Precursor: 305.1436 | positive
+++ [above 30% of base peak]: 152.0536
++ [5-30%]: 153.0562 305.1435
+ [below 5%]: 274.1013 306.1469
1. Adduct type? [M+H]+
2. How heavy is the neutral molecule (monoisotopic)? 304.1358
3. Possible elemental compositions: C15H20N4OS (+1.8 ppm), C15H17FN4O2 (+9.1 ppm), C12H24N4OS2 (-9.3 ppm); 31 CHNOPSFCl formulas within 10 ppm
4. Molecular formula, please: C15H20N4OS
5. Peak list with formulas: 274.1013 C14H16N3OS+, 152.0536 C8H10NS+
6. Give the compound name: N,1,3-trimethyl-N-[(4,5,6,7-tetrahydro-1,3-benzothiazol-2-yl)methyl]-1H-pyrazole-5-carboxamide
7. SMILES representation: Cc1cc(C(=O)N(C)Cc2nc3c(s2)CCCC3)n(C)n1
8. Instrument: Bruker timsTOF Pro 2
9. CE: 20 eV
10. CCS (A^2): 175.6
